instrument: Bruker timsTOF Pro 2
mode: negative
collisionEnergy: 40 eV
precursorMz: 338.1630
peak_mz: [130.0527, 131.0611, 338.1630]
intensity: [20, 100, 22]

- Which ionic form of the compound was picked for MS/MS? [M-H]-
- Formula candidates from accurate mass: C18H21N5O2 (+2.2 ppm), C16H26N3O3P (-2.7 ppm), C10H25N7O4S (+4.1 ppm), C15H25N5O2S (-7.7 ppm); 33 CHNOPSFCl formulas within 10 ppm
- Which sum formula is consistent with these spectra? C18H21N5O2
- Give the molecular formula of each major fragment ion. 131.0611 C8H7N2-, 130.0527 C8H6N2-
- Deduced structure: C1(c2cnn(C)c2C)OCCC1NC(=O)Cc1ccc2[nH]ncc2c1
